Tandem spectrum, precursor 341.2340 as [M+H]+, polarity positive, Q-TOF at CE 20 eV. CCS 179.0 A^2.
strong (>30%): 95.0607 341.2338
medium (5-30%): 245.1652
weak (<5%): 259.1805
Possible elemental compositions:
C20H28N4O (+1.2 ppm), C10H26F2N10O (+2.4 ppm), C20H36S2 (+2.6 ppm); 22 CHNOPSFCl formulas within 10 ppm
Which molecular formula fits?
C20H28N4O
Ion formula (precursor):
C20H29N4O+
Which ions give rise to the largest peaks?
259.1805 C16H23N2O+; 245.1652 C15H21N2O+; 95.0607 C5H7N2+
Structure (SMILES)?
Cc1cccc(CCC(=O)N2CCCN(Cc3cnn(C)c3)CC2)c1
